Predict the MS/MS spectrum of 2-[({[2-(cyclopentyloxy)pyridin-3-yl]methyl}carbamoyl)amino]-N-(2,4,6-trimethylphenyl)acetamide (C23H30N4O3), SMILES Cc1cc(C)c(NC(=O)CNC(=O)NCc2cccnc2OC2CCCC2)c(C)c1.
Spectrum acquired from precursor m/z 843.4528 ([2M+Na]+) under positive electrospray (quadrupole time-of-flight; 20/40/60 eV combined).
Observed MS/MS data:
ms2 = [(433.222, 100), (365.160, 14), (215.117, 4), (241.095, 2)]
